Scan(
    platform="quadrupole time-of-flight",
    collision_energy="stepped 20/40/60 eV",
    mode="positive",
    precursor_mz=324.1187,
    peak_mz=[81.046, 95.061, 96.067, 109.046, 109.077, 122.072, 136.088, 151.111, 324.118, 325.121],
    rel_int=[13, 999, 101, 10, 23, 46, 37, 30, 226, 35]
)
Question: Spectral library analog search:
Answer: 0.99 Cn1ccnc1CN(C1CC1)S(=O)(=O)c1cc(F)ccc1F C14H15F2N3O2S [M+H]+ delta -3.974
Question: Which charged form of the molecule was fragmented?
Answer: [M+H]+
Question: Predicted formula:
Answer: C15H18FN3O2S
Question: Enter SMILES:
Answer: Cc1cc(F)ccc1S(=O)(=O)N(Cc1nccn1C)C1CC1
